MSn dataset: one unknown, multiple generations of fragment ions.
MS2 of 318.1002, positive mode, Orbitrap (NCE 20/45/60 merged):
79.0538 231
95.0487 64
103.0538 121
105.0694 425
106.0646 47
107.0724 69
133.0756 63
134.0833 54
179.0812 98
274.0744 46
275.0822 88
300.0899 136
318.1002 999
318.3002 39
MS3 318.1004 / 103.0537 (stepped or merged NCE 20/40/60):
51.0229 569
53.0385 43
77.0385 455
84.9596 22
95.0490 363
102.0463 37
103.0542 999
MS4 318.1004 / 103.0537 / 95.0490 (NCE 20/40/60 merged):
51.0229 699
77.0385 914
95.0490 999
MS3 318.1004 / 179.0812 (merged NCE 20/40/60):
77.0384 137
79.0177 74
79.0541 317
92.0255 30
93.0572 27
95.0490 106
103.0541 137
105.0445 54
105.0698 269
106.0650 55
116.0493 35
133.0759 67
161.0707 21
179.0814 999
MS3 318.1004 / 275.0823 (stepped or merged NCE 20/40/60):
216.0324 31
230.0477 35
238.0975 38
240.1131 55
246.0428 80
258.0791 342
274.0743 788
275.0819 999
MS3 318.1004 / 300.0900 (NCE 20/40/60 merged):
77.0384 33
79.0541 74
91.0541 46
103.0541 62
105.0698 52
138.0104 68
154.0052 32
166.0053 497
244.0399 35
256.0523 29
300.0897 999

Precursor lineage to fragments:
C16H17ClN3O2+, minus H2O gives C16H15ClN3O+
{"adduct": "[M+H]+", "formula": "C16H16ClN3O2", "smiles": "COc1ccc(Cl)cc1NC(=O)c1cc2c(nn1)CCCC2"}
